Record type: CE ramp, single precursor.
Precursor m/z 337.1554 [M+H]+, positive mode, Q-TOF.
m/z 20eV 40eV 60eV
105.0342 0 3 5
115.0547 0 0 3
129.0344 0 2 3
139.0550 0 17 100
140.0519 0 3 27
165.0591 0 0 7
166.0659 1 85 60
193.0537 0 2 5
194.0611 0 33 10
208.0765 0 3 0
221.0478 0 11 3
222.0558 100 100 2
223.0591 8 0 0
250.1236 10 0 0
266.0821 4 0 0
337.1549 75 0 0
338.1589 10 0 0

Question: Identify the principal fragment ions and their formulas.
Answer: 222.0558 C14H8NO2+; 221.0478 C14H7NO2+; 194.0611 C13H8NO+; 166.0659 C12H8N+
Question: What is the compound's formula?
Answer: C20H20N2O3
Question: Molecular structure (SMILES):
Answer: CC1(C)CN(C(=O)c2ccc3noc(-c4ccccc4)c3c2)CCO1
